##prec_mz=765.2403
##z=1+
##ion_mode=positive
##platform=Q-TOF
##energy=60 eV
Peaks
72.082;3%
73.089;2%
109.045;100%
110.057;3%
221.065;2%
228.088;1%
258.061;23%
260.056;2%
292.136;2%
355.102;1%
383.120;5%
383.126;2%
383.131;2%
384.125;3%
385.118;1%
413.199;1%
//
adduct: [2M+H]+
formula: C18H20F2N2O3S
fragments: 109.045 C7H6F+; 72.082 C4H10N+
diagnostic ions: 109.045 = fluorobenzyl
groups: amide; sulfonamide; benzene ring; aryl fluoride
smiles: O=S(=O)(c1ccc(F)c(C(=O)NCc2ccc(F)cc2)c1)N(CC)CC
